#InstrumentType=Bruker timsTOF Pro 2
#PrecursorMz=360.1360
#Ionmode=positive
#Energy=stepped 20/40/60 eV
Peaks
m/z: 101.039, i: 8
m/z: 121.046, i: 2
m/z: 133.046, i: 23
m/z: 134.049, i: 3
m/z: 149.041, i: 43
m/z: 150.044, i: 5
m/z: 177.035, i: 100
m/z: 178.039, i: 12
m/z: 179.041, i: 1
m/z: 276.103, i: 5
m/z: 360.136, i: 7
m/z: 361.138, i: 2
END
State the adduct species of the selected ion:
[M+H]+
Candidate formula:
C18H18FN3O4
Best-matching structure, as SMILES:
COC1CC(c2nnc(C)o2)N(C(=O)C2=Cc3cc(F)ccc3OC2)C1
